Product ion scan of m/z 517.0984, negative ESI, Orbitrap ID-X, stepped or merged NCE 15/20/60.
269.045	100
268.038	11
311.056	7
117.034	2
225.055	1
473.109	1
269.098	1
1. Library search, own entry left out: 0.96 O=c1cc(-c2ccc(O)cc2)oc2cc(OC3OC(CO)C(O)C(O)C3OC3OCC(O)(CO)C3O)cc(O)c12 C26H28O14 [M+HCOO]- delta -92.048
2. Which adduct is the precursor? [M-H]-
3. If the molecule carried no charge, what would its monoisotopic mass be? 518.1060
4. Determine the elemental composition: C24H22O13
5. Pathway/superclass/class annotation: Shikimates and Phenylpropanoids; Flavonoids
6. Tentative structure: O=C(O)CC(=O)OCC1OC(Oc2cc(O)c3c(=O)cc(-c4ccc(O)cc4)oc3c2)C(O)C(O)C1O
7. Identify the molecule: 6''-Malonylcosmosiin
